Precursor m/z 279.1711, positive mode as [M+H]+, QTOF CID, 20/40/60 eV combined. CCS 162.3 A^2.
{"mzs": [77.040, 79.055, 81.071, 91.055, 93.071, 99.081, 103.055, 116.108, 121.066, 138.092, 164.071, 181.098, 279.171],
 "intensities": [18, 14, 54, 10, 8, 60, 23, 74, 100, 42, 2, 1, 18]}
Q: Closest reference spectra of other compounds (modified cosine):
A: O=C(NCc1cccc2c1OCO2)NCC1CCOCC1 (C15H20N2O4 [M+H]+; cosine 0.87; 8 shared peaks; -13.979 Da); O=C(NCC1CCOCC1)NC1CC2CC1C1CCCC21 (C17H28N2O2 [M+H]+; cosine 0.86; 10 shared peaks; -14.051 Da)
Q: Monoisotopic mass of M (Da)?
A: 278.1630
Q: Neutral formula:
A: C15H22N2O3
Q: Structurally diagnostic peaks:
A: 91.055 = benzyl/tropylium, 77.040 = phenyl
Q: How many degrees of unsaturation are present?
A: 6
Q: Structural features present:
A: phenol, urea, benzene ring
Q: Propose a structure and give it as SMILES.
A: O=C(NCCc1ccccc1O)NC1CCCOCC1
